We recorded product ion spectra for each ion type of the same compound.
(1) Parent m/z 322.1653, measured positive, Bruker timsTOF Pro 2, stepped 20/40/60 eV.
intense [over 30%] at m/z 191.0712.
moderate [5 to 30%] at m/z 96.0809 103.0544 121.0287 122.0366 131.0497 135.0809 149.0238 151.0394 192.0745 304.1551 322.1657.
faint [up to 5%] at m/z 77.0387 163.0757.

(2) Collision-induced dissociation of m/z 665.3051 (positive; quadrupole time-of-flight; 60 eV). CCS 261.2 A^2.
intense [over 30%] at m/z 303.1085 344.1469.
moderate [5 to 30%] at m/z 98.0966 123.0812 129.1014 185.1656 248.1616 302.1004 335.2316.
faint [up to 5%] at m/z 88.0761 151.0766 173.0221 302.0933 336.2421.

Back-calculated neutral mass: 321.1580 from 322.1653 as [M+H]+; 321.1579 from 665.3051 as [2M+Na]+.
Which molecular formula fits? C17H23NO5
Top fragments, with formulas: from the [2M+Na]+ precursor, 344.1469 C17H23NNaO5+; 302.1004 C14H17NNaO5+; 173.0221 C8H6NaO3+; 123.0812 C8H11O+; 98.0966 C6H12N+
Give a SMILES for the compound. C=CCOc1ccc(C(=O)N2CCCC(O)(CO)C2)cc1OC
